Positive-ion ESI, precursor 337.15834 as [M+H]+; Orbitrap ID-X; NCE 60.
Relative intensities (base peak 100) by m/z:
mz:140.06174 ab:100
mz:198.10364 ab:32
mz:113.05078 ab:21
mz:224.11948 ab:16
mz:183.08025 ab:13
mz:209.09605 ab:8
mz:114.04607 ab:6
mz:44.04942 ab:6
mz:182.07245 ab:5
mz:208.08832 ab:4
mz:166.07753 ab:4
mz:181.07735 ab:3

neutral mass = 336.1510
precursor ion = C15H19F2N6O+
fragments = 224.11948 C11H15FN3O+, 208.08832 C10H11FN3O+, 198.10364 C9H13FN3O+, 182.07245 C8H9FN3O+, 140.06174 C6H7FN3+, 114.04607 C4H5FN3+, 113.05078 C5H6FN2+, 44.04942 C2H6N+
formula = C15H18F2N6O
rdbe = 9
groups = aniline nitrogen, piperazine, pyrimidine, aryl fluoride
smiles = N1(c2ncncc2F)CCN(c2nc(C(C)C)c(F)c(=O)[nH]2)CC1
